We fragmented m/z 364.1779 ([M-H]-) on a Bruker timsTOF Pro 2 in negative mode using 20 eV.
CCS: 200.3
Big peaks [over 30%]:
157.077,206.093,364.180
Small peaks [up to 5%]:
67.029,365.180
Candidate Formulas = C20H23N5O2 (0.0 ppm), C20H28FNO2S (+7.4 ppm), C17H27N5O2S (-9.2 ppm); 40 CHNOPSFCl formulas within 10 ppm
Formula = C20H23N5O2
Smiles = O=C(Cc1ccc(-n2ccnc2)cc1)NC1CC(Cn2ccnc2)CC1O
Name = rac-N-[(1R,2R)-2-hydroxy-4-[(1H-imidazol-1-yl)methyl]cyclopentyl]-2-[4-(1H-imidazol-1-yl)phenyl]acetamide
